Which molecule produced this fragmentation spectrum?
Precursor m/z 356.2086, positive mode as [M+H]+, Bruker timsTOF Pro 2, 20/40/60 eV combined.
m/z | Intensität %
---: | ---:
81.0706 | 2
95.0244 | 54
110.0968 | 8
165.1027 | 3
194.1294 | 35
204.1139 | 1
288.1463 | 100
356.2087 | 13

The [M+H]+ assignment implies a neutral mass of 356.2086 - 1.0073 = 355.2013 Da.
formula_candidates=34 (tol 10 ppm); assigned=C19H25N5O2; error=+1.4 ppm; rdbe=10
Can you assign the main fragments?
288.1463 C14H18N5O2+, loss of C5H8
194.1294 C10H16N3O+, loss of C9H10N2O
110.0968 C7H12N+, loss of C12H14N4O2
95.0244 C4H3N2O+, loss of C15H23N3O
Fragment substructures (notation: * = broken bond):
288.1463 *n1nccc1C(=O)N1CC2CCCC2(c2nc(C)no2)C1
194.1294 *N1CC2CCCC2(c2nc(C)no2)C1
110.0968 *N1CC2CCCC2(*)C1
95.0244 *C(=O)c1ccnn1*
The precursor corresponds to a C19H25N5O2 species with structure Cc1noc(C23CCCC2CN(C(=O)c2ccnn2C2CCCC2)C3)n1.
